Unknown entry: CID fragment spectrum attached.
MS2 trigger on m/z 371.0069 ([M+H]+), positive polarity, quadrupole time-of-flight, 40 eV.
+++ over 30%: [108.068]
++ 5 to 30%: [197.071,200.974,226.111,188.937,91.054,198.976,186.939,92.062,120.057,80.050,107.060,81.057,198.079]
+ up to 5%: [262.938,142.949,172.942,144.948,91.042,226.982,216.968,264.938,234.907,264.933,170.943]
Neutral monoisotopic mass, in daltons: 369.9987. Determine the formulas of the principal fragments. 198.976 C8H8BrO+, 120.057 C8H8O+, 108.068 C6H8N2+, 92.062 C7H8+, 91.054 C7H7+. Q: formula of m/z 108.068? C6H8N2+. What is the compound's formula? C14H15BrN2O3S. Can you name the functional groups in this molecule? aniline nitrogen; sulfonamide; benzene ring; pyridine; aryl bromide. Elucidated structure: CCOc1cc(S(=O)(=O)Nc2ncccc2C)ccc1Br.
